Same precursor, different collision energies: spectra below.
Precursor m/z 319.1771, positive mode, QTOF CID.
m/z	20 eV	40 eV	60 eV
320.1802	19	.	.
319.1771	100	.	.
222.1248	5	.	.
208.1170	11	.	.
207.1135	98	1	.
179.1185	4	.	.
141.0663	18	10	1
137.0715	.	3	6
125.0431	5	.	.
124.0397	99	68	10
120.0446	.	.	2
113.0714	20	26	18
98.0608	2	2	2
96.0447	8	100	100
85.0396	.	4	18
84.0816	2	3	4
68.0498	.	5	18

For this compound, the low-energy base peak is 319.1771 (C16H23N4O3+) and the high-energy base peak is 96.0447 (C5H6NO+).
{"adduct": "[M+H]+", "fragments": "207.1135 C11H15N2O2+; 141.0663 C6H9N2O2+; 124.0397 C6H6NO2+; 113.0714 C5H9N2O+; 96.0447 C5H6NO+; 85.0396 C3H5N2O+; 68.0498 C4H6N+", "formula": "C16H22N4O3", "smiles": "CCn1cc(OC2CCCC2NC(=O)c2oc(C)nc2C)cn1"}
